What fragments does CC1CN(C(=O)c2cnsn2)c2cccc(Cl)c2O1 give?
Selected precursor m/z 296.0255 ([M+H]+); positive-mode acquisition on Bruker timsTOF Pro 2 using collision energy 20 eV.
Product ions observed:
# dominant
296.0263 [C12H11ClN3O2S+] 112.9807 [C3HN2OS+]
# intermediate
154.0056 [C7H5ClNO+] 278.0158 [C12H9ClN3OS+] 183.0449 210.0324 [C10H9ClNO2+]
# minor
143.0276 182.0368 [C9H9ClNO+]
Ion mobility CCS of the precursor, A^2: 159.7
